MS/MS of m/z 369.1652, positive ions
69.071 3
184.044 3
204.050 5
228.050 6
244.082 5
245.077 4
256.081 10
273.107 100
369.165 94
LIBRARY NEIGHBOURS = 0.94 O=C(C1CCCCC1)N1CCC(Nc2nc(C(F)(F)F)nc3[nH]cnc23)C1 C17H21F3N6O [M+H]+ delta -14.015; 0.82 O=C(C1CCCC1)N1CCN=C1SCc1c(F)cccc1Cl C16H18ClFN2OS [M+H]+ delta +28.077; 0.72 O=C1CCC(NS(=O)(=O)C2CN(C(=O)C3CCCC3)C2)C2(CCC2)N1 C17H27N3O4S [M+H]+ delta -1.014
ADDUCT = [M+H]+
NEUTRAL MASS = 368.1572
FORMULA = C16H19F3N6O
FRAGMENTS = 273.107 C10H12F3N6+; 256.081 C10H9F3N5+; 228.050 C8H5F3N5+
SMILES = O=C(C1CCCC1)N1CCC(Nc2nc(C(F)(F)F)nc3[nH]cnc23)C1
NAME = N-(1-cyclopentanecarbonylpyrrolidin-3-yl)-2-(trifluoromethyl)-9H-purin-6-amine
INSTRUMENT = Bruker timsTOF Pro 2
COLLISION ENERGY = 20/40/60 eV combined
CCS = 177.2
